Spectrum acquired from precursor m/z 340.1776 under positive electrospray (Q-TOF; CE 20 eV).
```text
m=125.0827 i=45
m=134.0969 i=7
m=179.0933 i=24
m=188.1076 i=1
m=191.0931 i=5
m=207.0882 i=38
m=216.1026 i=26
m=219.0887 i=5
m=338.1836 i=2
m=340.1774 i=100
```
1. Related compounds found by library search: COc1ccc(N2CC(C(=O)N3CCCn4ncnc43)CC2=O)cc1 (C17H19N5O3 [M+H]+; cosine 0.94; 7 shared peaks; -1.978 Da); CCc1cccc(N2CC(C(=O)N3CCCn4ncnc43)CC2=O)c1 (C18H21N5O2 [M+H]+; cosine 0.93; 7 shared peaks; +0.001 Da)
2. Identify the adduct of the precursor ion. [M+H]+
3. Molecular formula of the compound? C18H21N5O2
4. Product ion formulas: 216.1026 C13H14NO2+, 207.0882 C9H11N4O2+, 179.0933 C8H11N4O+, 134.0969 C9H12N+, 125.0827 C5H9N4+
5. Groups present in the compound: amide, lactam, benzene ring
6. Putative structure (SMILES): CCc1ccccc1N1CC(C(=O)N2CCCn3ncnc32)CC1=O
7. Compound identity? 1-(2-ethylphenyl)-4-{4H,5H,6H,7H-[1,2,4]triazolo[1,5-a]pyrimidine-4-carbonyl}pyrrolidin-2-one
